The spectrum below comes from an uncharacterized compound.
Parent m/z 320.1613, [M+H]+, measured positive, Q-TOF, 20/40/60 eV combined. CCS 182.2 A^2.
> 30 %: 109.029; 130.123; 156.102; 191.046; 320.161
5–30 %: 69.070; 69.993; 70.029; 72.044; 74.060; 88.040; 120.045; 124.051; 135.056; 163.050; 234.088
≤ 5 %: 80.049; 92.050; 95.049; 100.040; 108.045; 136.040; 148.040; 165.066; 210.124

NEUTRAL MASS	319.1532
PRECURSOR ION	C16H22N3O4+
FRAGMENTS	234.088 C11H12N3O3+; 191.046 C9H7N2O3+; 156.102 C8H14NO2+; 135.056 C7H7N2O+; 130.123 C7H16NO+; 120.045 C7H6NO+; 109.029 C6H5O2+; 70.029 C3H4NO+
FORMULA	C16H21N3O4
RDBE	8
GROUPS	urea; morpholine; furan
SMILES	CCCC1CN(C(=O)Nc2cc(-c3ccoc3C)on2)CCO1
NAME	N-[5-(2-methylfuran-3-yl)-1,2-oxazol-3-yl]-2-propylmorpholine-4-carboxamide
